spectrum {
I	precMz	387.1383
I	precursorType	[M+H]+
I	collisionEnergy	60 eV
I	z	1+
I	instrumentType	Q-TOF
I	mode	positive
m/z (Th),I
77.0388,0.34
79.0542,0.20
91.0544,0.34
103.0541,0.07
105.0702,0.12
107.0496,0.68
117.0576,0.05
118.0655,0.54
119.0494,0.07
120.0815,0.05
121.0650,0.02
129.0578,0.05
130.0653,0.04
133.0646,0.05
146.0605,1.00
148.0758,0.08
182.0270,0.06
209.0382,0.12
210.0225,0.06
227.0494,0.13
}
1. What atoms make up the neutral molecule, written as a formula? C20H22N2O4S
2. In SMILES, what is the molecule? S(=O)(=O)(NCc1ccccc1OCC1CC1)c1ccc2c(c1)C(=O)NCC2
